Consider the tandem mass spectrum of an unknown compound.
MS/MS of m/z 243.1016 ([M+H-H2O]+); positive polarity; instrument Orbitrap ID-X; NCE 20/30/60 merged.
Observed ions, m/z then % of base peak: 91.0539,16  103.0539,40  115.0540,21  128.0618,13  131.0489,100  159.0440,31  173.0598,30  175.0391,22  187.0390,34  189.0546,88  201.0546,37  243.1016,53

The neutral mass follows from [M+H-H2O]+ as 243.1016 + 17.0033 = 260.1049 Da.
Filtering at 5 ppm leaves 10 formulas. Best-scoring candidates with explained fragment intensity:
C15H16O4 +0.1 ppm, 100%
C6H18FN4O4P -0.3 ppm, 97%
C8H16N6O2S -2.5 ppm, 69%
Best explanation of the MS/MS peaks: C15H16O4 (+0.1 ppm, RDBE 8).
Diagnostic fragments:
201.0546 C12H9O3+, loss of C3H6
189.0546 C11H9O3+, loss of C4H6
187.0390 C11H7O3+, loss of butene (C4H8)
173.0598 C11H9O2+, loss of C4H6O
159.0440 C10H7O2+, loss of C5H8O
131.0489 C9H7O+, loss of C6H8O2
103.0539 C8H7+, loss of C7H8O3
Identity: Micromarin F, C15H16O4, structure COc1ccc2ccc(=O)oc2c1CC=C(C)CO.
NP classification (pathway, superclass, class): Shikimates and Phenylpropanoids / Coumarins / Simple coumarins
Which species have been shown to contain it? Micromelum minutum
